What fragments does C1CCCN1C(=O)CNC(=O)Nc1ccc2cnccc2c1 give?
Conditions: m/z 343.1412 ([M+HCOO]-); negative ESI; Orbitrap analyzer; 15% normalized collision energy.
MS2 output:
44.9977	4
143.0610	29
297.1344	100
